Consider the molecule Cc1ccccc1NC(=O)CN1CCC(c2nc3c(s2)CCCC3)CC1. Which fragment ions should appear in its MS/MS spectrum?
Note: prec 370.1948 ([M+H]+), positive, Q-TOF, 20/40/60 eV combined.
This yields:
96.082 64 C6H10N+
140.054 9 C7H10NS+
164.054 8 C9H10NS+
177.061 3 C10H11NS+
192.085 80 C11H14NS+
194.083 5
235.127 40 C13H19N2S+
370.196 100 C21H28N3OS+
